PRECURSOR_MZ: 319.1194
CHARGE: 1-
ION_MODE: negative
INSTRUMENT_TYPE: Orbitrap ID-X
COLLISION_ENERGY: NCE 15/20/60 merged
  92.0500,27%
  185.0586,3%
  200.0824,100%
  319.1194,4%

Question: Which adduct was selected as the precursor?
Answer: [M-H]-
Question: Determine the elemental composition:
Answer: C18H16N4O2
Question: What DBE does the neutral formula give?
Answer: 13
Question: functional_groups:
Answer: urea, benzene ring
Question: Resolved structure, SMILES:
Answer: c1ccc(-c2ccc(=O)n(C)n2)cc1NC(=O)Nc1ccccc1
